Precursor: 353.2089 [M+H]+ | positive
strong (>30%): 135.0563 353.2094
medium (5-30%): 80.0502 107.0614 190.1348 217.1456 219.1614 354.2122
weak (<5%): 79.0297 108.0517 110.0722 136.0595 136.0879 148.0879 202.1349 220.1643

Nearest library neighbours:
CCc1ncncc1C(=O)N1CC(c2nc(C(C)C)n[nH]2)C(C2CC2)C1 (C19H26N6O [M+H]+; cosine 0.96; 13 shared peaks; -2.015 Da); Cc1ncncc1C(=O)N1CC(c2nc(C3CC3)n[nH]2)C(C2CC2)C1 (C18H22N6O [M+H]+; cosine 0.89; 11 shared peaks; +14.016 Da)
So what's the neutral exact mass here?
352.2012
Deduce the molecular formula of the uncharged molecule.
C19H24N6O
Loss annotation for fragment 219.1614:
C7H6N2O
DBE:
11
Putative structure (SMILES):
CCc1ncncc1C(=O)N1CC(c2nc(C3CC3)n[nH]2)C(C2CC2)C1
Instrument:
Bruker timsTOF Pro 2
Collision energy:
stepped 20/40/60 eV
CCS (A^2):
185.7
